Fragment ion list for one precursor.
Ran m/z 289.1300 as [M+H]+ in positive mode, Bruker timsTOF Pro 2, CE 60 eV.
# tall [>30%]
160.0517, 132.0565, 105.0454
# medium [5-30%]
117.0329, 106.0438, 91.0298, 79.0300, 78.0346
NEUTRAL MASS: 288.1222
PRECURSOR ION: C14H17N4O3+
FORMULA: C14H16N4O3
GROUPS: carboxylic acid, amide, pyrrolidine, pyrazole, pyrimidine
SMILES: Cc1nn2cccnc2c1C(=O)N1CCC(C)(C(=O)O)C1
